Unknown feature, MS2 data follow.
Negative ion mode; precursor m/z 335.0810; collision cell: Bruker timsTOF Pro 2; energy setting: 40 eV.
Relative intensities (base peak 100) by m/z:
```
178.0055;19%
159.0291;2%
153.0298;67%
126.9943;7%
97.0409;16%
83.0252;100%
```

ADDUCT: [M-H]-
FORMULA: C16H17ClN2O4
SMILES: CN1C(=O)CC(NC(=O)c2c(Cl)cccc2OCC2CC2)C1=O
NAME: 2-chloro-6-(cyclopropylmethoxy)-N-(1-methyl-2,5-dioxopyrrolidin-3-yl)benzamide
